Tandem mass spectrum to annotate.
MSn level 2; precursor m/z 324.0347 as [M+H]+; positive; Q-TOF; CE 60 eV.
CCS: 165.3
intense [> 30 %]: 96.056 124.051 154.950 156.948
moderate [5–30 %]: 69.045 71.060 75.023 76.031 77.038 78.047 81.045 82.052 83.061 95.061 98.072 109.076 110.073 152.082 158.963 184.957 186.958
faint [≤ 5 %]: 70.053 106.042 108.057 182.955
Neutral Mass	323.0269
Precursor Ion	C13H15BrN3O2+
Fragments	154.950 C6H4Br+; 124.051 C5H6N3O+; 96.056 C4H6N3+
Diagnostic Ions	77.038 = phenyl
Formula	C13H14BrN3O2
Rdbe	8
Groups	amide, benzene ring, pyrazole, aryl bromide
Smiles	c1(NC(=O)CCOc2ccc(Br)cc2)cnn(C)c1
Name	3-(4-bromophenoxy)-N-(1-methyl-1H-pyrazol-4-yl)propanamide
